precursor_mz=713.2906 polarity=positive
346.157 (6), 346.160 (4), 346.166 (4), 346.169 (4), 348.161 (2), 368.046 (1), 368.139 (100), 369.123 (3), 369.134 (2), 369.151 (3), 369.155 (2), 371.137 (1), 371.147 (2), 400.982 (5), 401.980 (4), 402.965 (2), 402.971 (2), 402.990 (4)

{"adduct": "[2M+Na]+", "neutral_mass": "345.1511", "formula": "C18H23N3O2S", "instrument": "Bruker timsTOF Pro 2", "collision_energy": "20 eV", "ccs": "258.1"}
